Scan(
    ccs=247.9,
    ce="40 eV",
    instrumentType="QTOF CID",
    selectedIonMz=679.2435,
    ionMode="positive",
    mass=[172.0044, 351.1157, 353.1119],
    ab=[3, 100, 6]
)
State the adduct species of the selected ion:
[2M+Na]+
Which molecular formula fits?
C15H21FN2O3S
